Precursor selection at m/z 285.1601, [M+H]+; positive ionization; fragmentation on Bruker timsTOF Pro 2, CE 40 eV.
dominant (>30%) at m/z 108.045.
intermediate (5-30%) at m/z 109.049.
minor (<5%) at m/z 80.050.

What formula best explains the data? C17H20N2O2. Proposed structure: c1cccc(C2OCCC2CNC(=O)c2cc[nH]c2C)c1.
